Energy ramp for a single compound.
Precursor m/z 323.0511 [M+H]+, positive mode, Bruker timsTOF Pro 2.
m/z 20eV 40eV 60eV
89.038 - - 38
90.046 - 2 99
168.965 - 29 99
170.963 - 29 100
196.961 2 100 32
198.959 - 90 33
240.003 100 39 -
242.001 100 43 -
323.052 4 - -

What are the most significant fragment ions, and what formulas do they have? 240.003 C10H11BrNO+; 196.961 C8H6BrO+; 168.965 C7H6Br+; 90.046 C7H6+; 89.038 C7H5+. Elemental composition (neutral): C13H15BrN4O. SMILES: Cc1cc(Br)cc(C(=O)NCCn2cnnc2C)c1.
